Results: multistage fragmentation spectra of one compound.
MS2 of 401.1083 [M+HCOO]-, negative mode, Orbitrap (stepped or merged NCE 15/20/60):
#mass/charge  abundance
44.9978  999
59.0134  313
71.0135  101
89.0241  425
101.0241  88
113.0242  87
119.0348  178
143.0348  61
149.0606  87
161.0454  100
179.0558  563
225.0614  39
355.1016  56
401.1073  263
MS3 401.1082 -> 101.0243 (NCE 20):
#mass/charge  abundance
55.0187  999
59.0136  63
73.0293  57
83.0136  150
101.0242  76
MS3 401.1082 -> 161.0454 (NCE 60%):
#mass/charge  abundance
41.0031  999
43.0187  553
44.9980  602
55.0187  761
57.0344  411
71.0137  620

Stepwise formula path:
C17H21O11- -(C13H16O8)-> C4H5O3-
C17H21O11- -(C11H12O6)-> C6H9O5-
Q: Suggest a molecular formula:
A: C16H20O9
Q: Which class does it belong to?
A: Organic oxygen compounds > Organooxygen compounds > Carbohydrates and carbohydrate conjugates
Q: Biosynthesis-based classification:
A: Terpenoids > Monoterpenoids
Q: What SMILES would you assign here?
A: C=CC1C2=CCOC(=O)C2=COC1OC1OC(CO)C(O)C(O)C1O
Q: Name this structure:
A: Gentiopicroside
